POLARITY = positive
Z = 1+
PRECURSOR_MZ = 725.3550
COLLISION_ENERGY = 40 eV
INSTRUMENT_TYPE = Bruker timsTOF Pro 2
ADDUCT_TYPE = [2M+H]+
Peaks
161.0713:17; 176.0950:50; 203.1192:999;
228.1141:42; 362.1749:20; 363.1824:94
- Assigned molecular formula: C21H22N4O2
- Determine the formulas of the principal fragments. 363.1824 C21H23N4O2+; 203.1192 C12H15N2O+
- Which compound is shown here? 1-[5-({1-[5-(4-methylphenyl)-1,3,4-oxadiazol-2-yl]ethyl}amino)-2,3-dihydro-1H-indol-1-yl]ethan-1-one
- Write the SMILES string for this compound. CC(=O)N1CCc2cc(NC(C)c3nnc(-c4ccc(C)cc4)o3)ccc21
